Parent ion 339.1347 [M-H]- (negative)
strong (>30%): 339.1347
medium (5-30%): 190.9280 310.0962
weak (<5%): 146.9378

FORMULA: C19H20N2O4
PRECURSOR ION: C19H19N2O4-
FRAGMENTS: 310.0962 C17H14N2O4-
SMILES: CCOc1ccc(C(=O)Nc2ccc3c(c2)CC(=O)N3)cc1OCC
INSTRUMENT: Orbitrap ID-X
COLLISION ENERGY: NCE 20%
